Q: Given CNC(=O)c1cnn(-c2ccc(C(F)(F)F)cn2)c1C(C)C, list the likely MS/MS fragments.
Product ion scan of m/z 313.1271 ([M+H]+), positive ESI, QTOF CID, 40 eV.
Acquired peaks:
146.022, 65.8 C6H3F3N+
173.033, 36.0
214.059, 100.0 C9H7F3N3+
215.075, 45.2
240.038, 28.6 C10H5F3N3O+
254.090, 26.5 C12H11F3N3+
256.106, 25.8 C12H13F3N3+
282.085, 53.2 C13H11F3N3O+
CCS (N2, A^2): 170.1
